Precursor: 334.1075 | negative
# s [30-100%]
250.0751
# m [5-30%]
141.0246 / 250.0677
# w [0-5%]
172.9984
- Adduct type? [M-H]-
- Candidate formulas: C15H18ClN5O2 (-0.4 ppm), C15H17F4NO3 (+1.0 ppm), C10H21ClF3N5S (-3.1 ppm), C11H24F2NO4PS (+4.8 ppm), C10H20F3N3O4S (+6.3 ppm); 68 CHNOPSFCl formulas within 10 ppm
- Identify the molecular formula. C15H18ClN5O2
- Annotated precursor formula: C15H17ClN5O2-
- Fragment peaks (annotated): 250.0751 C12H13ClN3O-
- SMILES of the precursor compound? c1[nH]ncc1OC1CCCC1NC(=O)c1[nH]nc(C2CC2)c1Cl
- Instrument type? Bruker timsTOF Pro 2
- CE: 40 eV
- CCS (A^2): 198.4
